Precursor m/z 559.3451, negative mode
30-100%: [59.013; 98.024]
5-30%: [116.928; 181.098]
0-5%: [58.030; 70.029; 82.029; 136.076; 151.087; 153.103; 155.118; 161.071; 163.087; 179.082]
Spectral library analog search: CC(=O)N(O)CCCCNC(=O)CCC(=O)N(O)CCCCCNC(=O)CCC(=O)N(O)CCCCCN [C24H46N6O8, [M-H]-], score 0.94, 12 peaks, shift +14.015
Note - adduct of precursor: [M-H]-
Monoisotopic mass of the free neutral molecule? 560.3534
Formulas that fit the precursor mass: C37H44N4O (+1.5 ppm), C25H48N6O8 (-1.8 ppm), C34H54ClO2P (-4.7 ppm); 94 CHNOPSFCl formulas within 5 ppm
Deduce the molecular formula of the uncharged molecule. C25H48N6O8
Q: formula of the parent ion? C25H47N6O8-
Chemical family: Organic acids and derivatives > Carboxylic acids and derivatives > Carboxylic acid derivatives
Natural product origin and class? Fatty acids > Fatty amides > N-acyl amines
Translate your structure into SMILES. CC(=O)N(O)CCCCCNC(=O)CCC(=O)N(O)CCCCCNC(=O)CCC(=O)N(O)CCCCCN
What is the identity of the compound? deferoxamine
Instrument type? Orbitrap ID-X
Energy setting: 60% (normalized)
